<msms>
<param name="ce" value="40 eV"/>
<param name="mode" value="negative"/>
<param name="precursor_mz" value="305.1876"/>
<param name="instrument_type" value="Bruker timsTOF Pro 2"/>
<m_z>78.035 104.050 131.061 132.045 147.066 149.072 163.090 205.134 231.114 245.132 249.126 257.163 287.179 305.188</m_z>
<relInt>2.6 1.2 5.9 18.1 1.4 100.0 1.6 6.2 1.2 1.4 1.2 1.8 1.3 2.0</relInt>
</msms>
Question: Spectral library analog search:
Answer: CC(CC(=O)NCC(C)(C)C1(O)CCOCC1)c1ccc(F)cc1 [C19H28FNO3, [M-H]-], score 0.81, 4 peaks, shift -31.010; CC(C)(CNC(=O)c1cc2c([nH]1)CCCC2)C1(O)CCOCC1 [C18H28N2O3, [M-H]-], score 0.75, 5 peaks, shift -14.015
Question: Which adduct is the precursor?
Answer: [M-H]-
Question: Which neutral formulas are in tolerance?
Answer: C17H26N2O3 (+1.7 ppm), C11H27N6O2P (+5.1 ppm), C17H26F4 (-7.1 ppm), C14H30N2O3S (-9.3 ppm); 14 CHNOPSFCl formulas within 10 ppm
Question: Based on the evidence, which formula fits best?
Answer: C17H26N2O3
Question: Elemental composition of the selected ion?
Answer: C17H25N2O3-
Question: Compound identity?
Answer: N-[2-(3-hydroxyoxan-3-yl)-2-methylpropyl]-3-(pyridin-4-yl)propanamide
Question: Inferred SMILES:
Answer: CC(C)(CNC(=O)CCc1ccncc1)C1(O)CCCOC1
